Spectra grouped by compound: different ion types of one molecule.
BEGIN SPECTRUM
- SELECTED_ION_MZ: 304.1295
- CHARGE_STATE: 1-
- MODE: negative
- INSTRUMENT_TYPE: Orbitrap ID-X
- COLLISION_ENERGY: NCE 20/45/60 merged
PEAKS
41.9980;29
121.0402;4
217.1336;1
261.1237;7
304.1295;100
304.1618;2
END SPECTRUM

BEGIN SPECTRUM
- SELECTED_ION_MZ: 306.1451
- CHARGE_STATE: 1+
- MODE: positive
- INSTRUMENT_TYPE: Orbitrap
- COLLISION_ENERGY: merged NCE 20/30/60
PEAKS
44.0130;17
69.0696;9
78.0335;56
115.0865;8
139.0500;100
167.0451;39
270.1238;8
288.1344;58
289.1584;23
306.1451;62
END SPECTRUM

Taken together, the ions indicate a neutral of 305.1368 from 304.1295 as [M-H]-; 305.1378 from 306.1451 as [M+H]+.
What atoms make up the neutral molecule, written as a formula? C15H19N3O4
Can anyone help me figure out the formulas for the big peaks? from the [M-H]- precursor, 261.1237 C14H17N2O3-; 121.0402 C6H5N2O-; 41.9980 CNO-
What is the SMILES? c1cc(C(=O)N2CCC(CCC(=O)O)CC2)ncc1C(N)=O
